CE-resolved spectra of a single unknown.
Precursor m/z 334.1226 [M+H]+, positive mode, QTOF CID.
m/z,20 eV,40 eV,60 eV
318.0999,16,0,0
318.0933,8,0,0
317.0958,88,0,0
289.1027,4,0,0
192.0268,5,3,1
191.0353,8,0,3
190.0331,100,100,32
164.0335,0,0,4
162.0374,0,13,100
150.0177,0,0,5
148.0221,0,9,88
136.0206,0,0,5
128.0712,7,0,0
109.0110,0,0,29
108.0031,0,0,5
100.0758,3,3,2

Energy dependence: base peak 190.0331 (C10H8NOS+) at low CE -> 162.0374 (C9H8NS+) at high CE.
- Major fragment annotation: 317.0958 C16H17N2O3S+, 190.0331 C10H8NOS+, 162.0374 C9H8NS+, 148.0221 C8H6NS+, 109.0110 C6H5S+
- Molecular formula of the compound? C16H19N3O3S
- Translate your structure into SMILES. CC(C)(CNC(=O)C12CCC(=O)N1c1ccccc1S2)C(N)=O
